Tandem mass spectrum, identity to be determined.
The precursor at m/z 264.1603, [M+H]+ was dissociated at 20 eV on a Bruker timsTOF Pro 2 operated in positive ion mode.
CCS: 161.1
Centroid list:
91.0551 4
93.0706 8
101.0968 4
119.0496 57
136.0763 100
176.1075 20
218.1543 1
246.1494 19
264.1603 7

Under [M+H]+, neutral M equals 264.1603 - 1.0073 = 263.1530 Da.
Against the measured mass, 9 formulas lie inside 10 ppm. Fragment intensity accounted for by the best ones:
C8H21N7OS +0.7 ppm, 15%
C15H21NO3 +3.3 ppm, 98%
C10H22ClN5O +6.6 ppm, 20%
C9H22N5O2P +7.3 ppm, 26%
Final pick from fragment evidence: C15H21NO3, at +3.3 ppm, RDBE 6.
My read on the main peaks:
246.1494 C15H20NO2+, loss of water (H2O)
176.1075 C11H14NO+, loss of C4H8O2
136.0763 C8H10NO+, loss of C7H12O2
119.0496 C8H7O+, loss of C7H15NO2
93.0706 C7H9+, loss of C8H13NO3
Proposed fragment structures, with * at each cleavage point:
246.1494 *C(=O)C(C)(C)C(C)(C)NC(=O)c1cccc(C)c1
176.1075 *C(C)(C)NC(=O)c1cccc(C)c1
136.0763 *NC(=O)c1cccc(C)c1
119.0496 *C(=O)c1cccc(C)c1
Correct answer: Cc1cccc(C(=O)NC(C)(C)C(C)(C)C(=O)O)c1 with formula C15H21NO3
